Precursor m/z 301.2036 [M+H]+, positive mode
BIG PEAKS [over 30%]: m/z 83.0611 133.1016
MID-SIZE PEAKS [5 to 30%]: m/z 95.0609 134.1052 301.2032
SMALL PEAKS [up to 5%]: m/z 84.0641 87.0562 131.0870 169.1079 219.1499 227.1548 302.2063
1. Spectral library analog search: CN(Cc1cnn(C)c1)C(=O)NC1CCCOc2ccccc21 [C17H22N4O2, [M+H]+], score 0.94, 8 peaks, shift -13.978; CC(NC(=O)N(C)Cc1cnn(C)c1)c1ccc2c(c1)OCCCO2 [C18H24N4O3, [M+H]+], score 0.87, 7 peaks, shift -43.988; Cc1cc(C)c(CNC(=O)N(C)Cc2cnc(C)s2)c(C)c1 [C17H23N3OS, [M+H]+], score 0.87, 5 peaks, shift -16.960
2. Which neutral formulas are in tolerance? C11H26F2N4O3 (-3.2 ppm), C9H26ClFN8 (+3.4 ppm), C17H24N4O (+4.4 ppm); 11 CHNOPSFCl formulas within 10 ppm
3. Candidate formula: C17H24N4O
4. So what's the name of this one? 1-[1-(3,5-dimethylphenyl)ethyl]-3-methyl-3-[(1-methyl-1H-pyrazol-4-yl)methyl]urea
5. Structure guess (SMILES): Cc1cc(C)cc(C(C)NC(=O)N(C)Cc2cnn(C)c2)c1
6. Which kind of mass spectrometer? Bruker timsTOF Pro 2
7. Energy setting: 20 eV
